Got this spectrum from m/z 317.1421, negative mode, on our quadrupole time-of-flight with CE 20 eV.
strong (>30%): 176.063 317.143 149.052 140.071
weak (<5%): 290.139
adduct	[M-H]-
neutral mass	318.1492
candidate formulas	C8H21ClF2N8O (-0.4 ppm), C16H19FN4O2 (+0.5 ppm), C14H24FN2O3P (-4.7 ppm), C16H28ClO2P (-6.8 ppm), C8H20F2N6O5 (+9.6 ppm); 38 CHNOPSFCl formulas within 10 ppm
formula	C16H19FN4O2
fragments	176.063 C9H7FN3-; 140.071 C7H10NO2-
rdbe	9
groups	alcohol, urea, benzene ring, pyrazole, aryl fluoride
smiles	c1(F)ccccc1-n1cc(NC(=O)NC2CCC(O)CC2)cn1
name	3-[1-(2-fluorophenyl)-1H-pyrazol-4-yl]-1-[(1r,4r)-4-hydroxycyclohexyl]urea
